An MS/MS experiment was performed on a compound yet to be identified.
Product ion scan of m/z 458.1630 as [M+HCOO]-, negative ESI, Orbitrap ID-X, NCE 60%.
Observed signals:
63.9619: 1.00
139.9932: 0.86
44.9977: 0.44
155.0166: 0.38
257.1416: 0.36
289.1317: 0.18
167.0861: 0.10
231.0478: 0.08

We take [M+HCOO]-, so the intact neutral weighs 458.1630 - 44.9982 = 413.1648 Da.
Mass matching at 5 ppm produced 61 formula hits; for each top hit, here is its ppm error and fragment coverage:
C17H28N5O3PS -0.6 ppm, 100%
C16H24FN7O3S +0.6 ppm, 100%
C18H28ClN5O2S -1.0 ppm, 100%
C21H26F3NO2S +2.8 ppm, 100%
C23H27NO4S -3.1 ppm, 100%
Candidate C23H27NO4S preferred (-3.1 ppm, RDBE 11); candidates such as C17H28N5O3PS achieve the same coverage only with more heteroatom kinds.
The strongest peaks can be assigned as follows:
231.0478 C13H11O2S-, loss of C11H17NO4
155.0166 C7H7O2S-, loss of C17H21NO4
139.9932 C6H4O2S-, loss of C18H24NO4
63.9619 O2S-, loss of C24H28NO4
Our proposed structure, CC1(CNC(=O)c2cccc(S(=O)(=O)Cc3ccccc3)c2)CCOC1C1CC1, matches the formula C23H27NO4S.
